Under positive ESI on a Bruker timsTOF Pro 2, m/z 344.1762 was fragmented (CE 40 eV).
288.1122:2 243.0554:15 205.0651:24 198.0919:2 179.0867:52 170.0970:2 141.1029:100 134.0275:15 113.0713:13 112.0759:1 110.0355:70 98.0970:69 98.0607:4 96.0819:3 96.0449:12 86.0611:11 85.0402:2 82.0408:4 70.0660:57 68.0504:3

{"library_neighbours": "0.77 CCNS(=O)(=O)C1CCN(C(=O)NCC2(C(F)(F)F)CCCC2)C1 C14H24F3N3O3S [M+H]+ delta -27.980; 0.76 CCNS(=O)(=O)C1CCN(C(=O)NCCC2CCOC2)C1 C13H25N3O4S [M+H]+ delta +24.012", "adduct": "[M+H]+", "formula": "C14H25N5O3S", "fragments": "205.0651 C7H13N2O3S+; 110.0355 C4H4N3O+; 70.0660 C4H8N+", "rdbe": "5", "smiles": "C1(S(=O)(=O)NCC)CCN(C(=O)Nc2cnn(C(C)(C)C)c2)C1"}
